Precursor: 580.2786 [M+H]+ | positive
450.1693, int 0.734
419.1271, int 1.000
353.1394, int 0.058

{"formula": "C30H38ClN7O3", "class": "Benzenoids / Benzene and substituted derivatives", "groups": "amide; alcohol; methoxy; tertiary amine; aniline nitrogen; benzene ring; piperazine", "smiles": "CNC(=O)c1ccccc1Nc1nc(Nc2ccc3c(c2OC)CCCC(N2CCN(CCO)CC2)C3)ncc1Cl", "instrument": "Orbitrap ID-X", "collision_energy": "30% (normalized)"}
